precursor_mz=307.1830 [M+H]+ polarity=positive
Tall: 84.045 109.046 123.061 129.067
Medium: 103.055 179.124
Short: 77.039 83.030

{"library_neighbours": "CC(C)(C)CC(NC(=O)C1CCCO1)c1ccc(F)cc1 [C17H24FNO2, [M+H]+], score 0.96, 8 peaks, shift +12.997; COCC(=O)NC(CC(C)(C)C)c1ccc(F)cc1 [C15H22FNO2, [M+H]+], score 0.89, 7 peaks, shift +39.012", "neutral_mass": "306.1744", "formula": "C17H23FN2O2", "fragments": "179.124 C12H16F+; 129.067 C5H9N2O2+; 123.061 C8H8F+; 109.046 C7H6F+; 84.045 C4H6NO+", "name": "N-[1-(4-fluorophenyl)-3,3-dimethylbutyl]-5-oxopyrrolidine-2-carboxamide", "smiles": "CC(C)(C)CC(NC(=O)C1CCC(=O)N1)c1ccc(F)cc1", "instrument": "Bruker timsTOF Pro 2", "collision_energy": "stepped 20/40/60 eV", "ccs": "202.6"}
